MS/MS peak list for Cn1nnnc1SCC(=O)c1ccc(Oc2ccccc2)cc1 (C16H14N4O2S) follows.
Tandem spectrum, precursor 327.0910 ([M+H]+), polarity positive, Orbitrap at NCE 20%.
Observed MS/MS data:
56.013 [194] 157.018 [324][C4H5N4OS+] 181.065 [114][C13H9O+] 182.073 [257][C13H10O+] 183.081 [134][C13H11O+] 197.060 [168][C13H9O2+] 201.037 [169] 210.092 [95] 211.076 [107][C14H11O2+] 215.053 [1000][C13H11OS+] 243.048 [201][C14H11O2S+] 327.091 [543][C16H15N4O2S+]
